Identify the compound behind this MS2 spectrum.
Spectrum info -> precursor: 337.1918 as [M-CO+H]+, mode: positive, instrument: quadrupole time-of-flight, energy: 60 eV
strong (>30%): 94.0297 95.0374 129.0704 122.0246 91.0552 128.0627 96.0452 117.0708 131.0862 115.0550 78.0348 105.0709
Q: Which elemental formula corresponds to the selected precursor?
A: C21H25N2O2+
Q: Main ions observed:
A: 129.0704 C10H9+; 128.0627 C10H8+; 122.0246 C6H4NO2+; 117.0708 C9H9+; 96.0452 C5H6NO+; 95.0374 C5H5NO+; 94.0297 C5H4NO+; 91.0552 C7H7+
Q: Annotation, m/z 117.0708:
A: C9H9+
Q: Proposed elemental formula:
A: C22H24N2O3
Q: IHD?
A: 12
Q: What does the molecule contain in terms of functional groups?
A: amide, lactam, alcohol, benzene ring
Q: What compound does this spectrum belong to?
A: 1-(2,3-dimethylphenyl)-N-(2-hydroxy-2,3-dihydro-1H-inden-1-yl)-5-oxopyrrolidine-3-carboxamide
Q: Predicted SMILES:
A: Cc1cccc(N2CC(C(=O)NC3c4ccccc4CC3O)CC2=O)c1C
